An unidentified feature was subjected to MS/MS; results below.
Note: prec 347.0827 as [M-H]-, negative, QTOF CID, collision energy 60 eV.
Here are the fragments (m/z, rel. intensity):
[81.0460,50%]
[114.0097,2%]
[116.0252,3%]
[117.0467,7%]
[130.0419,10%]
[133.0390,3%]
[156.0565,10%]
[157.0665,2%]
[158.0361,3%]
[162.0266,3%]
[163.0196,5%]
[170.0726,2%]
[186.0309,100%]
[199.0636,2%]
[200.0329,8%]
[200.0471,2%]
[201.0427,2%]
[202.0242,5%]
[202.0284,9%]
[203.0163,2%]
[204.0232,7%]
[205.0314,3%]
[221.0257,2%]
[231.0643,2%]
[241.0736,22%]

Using [M-H]-, the arithmetic 347.0827 + 1.0073 gives 348.0900 Da for M.
formula_candidates=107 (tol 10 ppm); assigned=C15H16N4O4S; error=+2.2 ppm; rdbe=10
Going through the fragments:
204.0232 C9H6N3OS-, loss of C6H9NO3
202.0242 C9H4N3O3-, loss of C6H11NOS
186.0309 C9H4N3O2-, loss of C6H11NO2S
130.0419 C7H4N3-, loss of C8H11NO4S
Fragment-to-structure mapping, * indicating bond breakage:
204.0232 *CSc1nc2nc(C)cc(*)c2c(=O)[nH]1
186.0309 *C(=O)c1cc(C)nc2nc(*)[nH]c(=O)c12
This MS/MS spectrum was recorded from c12c(C(=O)OC)cc(C)nc1nc(SCC(=O)NCC=C)[nH]c2=O, which has the formula C15H16N4O4S.
